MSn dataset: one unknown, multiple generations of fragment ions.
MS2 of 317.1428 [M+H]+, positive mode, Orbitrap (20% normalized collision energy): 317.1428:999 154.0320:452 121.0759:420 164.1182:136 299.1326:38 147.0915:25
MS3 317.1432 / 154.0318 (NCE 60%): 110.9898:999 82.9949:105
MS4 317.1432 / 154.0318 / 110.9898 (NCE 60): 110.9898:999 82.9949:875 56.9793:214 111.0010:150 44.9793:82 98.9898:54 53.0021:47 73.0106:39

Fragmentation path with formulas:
C16H21N4OS+, minus C9H13N3 gives C7H8NOS+, minus C2H5N gives C5H3OS+
{"formula": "C16H20N4OS", "smiles": "c1ccc(N2CCN(CCNC(=O)c3cccs3)CC2)nc1"}
